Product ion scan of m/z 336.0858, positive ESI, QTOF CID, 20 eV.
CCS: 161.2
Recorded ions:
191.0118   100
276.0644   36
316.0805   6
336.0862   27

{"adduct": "[M+H]+", "precursor_ion": "C14H14F4NO4+", "formula": "C14H13F4NO4", "rdbe": "7", "smiles": "COC(=O)C1CN(C(=O)c2ccc(F)cc2C(F)(F)F)CCO1"}
